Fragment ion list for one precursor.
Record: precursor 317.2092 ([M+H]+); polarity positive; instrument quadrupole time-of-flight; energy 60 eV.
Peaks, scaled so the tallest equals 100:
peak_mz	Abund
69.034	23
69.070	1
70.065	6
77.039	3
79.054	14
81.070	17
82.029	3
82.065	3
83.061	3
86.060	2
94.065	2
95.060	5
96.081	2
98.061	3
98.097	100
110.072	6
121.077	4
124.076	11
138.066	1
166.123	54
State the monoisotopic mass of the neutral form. 316.2012
Precursor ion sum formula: C16H25N6O+
Propose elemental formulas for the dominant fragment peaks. 166.123 C10H16NO+, 124.076 C7H10NO+, 110.072 C5H8N3+, 98.097 C6H12N+, 81.070 C6H9+, 79.054 C6H7+, 70.065 C4H8N+, 69.034 C4H5O+
Label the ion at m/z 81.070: C6H9+
From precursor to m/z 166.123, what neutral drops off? C6H9N5
Best-fit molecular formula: C16H24N6O
Unsaturation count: 8
functional_groups: amide; piperidine; pyrazole
Give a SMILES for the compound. C1CCCC(Cn2cc(C)cn2)N1C(=O)CCCn1cncn1
Known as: 1-{2-[(4-methyl-1H-pyrazol-1-yl)methyl]piperidin-1-yl}-4-(1H-1,2,4-triazol-1-yl)butan-1-one
